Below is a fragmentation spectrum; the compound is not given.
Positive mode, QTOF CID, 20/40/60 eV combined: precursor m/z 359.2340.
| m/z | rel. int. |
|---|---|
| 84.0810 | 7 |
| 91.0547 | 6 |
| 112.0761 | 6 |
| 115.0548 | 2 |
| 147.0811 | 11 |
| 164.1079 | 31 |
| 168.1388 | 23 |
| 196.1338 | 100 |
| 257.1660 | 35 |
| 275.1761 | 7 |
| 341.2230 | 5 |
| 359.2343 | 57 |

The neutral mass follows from [M+H]+ as 359.2340 - 1.0073 = 358.2267 Da.
Formula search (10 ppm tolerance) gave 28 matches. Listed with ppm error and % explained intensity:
C21H30N2O3 +3.0 ppm, 100%
C15H31N6O2P +5.9 ppm, 99%
C14H27FN8O2 +7.3 ppm, 99%
Fragment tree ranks C21H30N2O3 first (+3.0 ppm, RDBE 8).
Peak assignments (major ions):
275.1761 C16H23N2O2+, loss of C5H8O
257.1660 C16H21N2O+, loss of C5H10O2
196.1338 C11H18NO2+, loss of C10H13NO
168.1388 C10H18NO+, loss of C11H13NO2
164.1079 C10H14NO+, loss of C11H17NO2
147.0811 C10H11O+, loss of C11H20N2O2
84.0810 C5H10N+, loss of C16H21NO3; tetrahydropyridinium (piperidine type)
Bond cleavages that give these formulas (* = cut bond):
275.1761 *N1CCCC(C(=O)NC2(c3cccc(OC)c3)CC2)C1
196.1338 *C(=O)C1CCCN(C(=O)C(C)(C)C)C1
168.1388 *C1CCCN(C(=O)C(C)(C)C)C1
164.1079 *NC1(c2cccc(OC)c2)CC1
The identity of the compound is COc1cccc(C2(NC(=O)C3CCCN(C(=O)C(C)(C)C)C3)CC2)c1, formula C21H30N2O3.
